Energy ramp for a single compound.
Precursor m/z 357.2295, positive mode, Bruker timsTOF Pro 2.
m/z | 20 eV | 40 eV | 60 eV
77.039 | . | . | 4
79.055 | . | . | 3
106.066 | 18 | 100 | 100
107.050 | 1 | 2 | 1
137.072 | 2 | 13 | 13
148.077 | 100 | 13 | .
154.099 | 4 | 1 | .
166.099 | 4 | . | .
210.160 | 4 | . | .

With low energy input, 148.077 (C9H10NO+) is the prominent product ion; with high energy input, 106.066 (C7H8N+) is.
Adduct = [M+H]+
Formula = C20H28N4O2
Smiles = CC(=O)Nc1ccc(CNC(=O)c2cc(C(C)C)n(C(C)(C)C)n2)cc1
